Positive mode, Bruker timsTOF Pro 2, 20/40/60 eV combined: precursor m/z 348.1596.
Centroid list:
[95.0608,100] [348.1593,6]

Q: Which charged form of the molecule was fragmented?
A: [M+H]+
Q: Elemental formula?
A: C17H22ClN5O
Q: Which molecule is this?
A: 3-chloro-N-methyl-N-[(1-methyl-1H-imidazol-2-yl)methyl]-5-(piperidine-1-carbonyl)pyridin-2-amine
Q: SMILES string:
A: CN(Cc1nccn1C)c1ncc(C(=O)N2CCCCC2)cc1Cl
